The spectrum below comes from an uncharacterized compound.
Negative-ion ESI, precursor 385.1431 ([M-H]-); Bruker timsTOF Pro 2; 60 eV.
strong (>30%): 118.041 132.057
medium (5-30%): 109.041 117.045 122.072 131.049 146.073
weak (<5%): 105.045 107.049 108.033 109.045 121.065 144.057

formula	C20H23ClN4O2
name	3-[(4-chlorophenyl)(cyclopropyl)methyl]-1-[2-(morpholin-4-yl)pyridin-3-yl]urea
smiles	O=C(Nc1cccnc1N1CCOCC1)NC(c1ccc(Cl)cc1)C1CC1
